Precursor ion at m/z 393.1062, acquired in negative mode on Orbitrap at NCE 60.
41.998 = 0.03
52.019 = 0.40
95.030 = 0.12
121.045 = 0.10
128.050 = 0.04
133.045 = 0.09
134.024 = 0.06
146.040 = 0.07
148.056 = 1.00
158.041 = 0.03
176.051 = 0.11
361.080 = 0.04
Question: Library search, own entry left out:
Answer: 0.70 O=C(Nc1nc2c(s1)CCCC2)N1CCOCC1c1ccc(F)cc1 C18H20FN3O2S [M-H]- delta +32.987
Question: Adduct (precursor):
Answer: [M-H]-
Question: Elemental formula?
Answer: C19H17F3N2O4
Question: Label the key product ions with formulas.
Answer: 148.056 C9H7FN-; 133.045 C9H6F-; 121.045 C8H6F-; 95.030 C6H4F-; 52.019 C3H2N-
Question: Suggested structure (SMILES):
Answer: N1(C(=O)OC)CCc2ccc(F)cc2C1C(=O)Nc1cccc(OC(F)F)c1
